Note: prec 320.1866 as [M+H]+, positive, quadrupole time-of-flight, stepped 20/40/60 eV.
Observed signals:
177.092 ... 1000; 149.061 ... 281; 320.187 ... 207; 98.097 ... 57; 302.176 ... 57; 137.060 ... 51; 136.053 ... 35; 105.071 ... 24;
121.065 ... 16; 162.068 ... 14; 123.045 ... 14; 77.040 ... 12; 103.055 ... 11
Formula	C18H25NO4
Smiles	CC(C)(C(=O)NC1CCCCC1O)c1ccc2c(c1)OCCO2
Name	2-(2,3-dihydro-1,4-benzodioxin-6-yl)-N-[(1R,2R)-2-hydroxycyclohexyl]-2-methylpropanamide
